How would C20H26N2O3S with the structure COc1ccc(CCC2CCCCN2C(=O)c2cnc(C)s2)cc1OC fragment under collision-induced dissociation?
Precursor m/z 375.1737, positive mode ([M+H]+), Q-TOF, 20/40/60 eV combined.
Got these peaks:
- over 30%: 126.002 / 151.076 / 375.175
- 5 to 30%: 98.007 / 107.050
- up to 5%: 135.045 / 136.053 / 209.075 / 237.107
